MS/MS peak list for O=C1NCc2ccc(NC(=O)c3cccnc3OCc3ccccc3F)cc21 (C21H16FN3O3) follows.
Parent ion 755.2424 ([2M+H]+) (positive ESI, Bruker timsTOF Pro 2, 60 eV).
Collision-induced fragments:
strong (>30%): 122.0244 230.0616 [C13H9FNO2+] 360.1148 [C21H15FN3O2+]
medium (5-30%): 94.0289 [C5H4NO+] 161.0715 282.0879 [C15H12N3O3+] 317.1086 [C20H14FN2O+]
weak (<5%): 283.0871 [C19H11N2O+]
